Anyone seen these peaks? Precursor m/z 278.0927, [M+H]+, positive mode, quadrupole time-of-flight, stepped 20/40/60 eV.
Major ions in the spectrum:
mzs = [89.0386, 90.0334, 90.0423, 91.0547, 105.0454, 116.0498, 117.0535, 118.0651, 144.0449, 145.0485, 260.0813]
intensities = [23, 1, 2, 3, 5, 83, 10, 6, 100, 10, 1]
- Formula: C16H11N3O2
- Substructures: amide, phenol, nitrile, benzene ring, indole
- Which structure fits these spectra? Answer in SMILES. c1cc(C#N)cc(NC(=O)c2cccc3cc[nH]c23)c1O
